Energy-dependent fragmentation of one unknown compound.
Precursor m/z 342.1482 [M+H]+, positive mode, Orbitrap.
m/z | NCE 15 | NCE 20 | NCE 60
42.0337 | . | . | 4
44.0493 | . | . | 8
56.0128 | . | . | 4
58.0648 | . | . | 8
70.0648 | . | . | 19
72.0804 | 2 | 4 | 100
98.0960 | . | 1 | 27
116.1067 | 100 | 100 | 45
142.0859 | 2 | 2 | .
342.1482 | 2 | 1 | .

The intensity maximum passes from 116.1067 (C6H14NO+) at low energy to 72.0804 (C4H10N+) at high energy.
formula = C15H23N3O4S
smiles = CC1CN(C(=O)NCc2cccc(NS(C)(=O)=O)c2)CCCO1
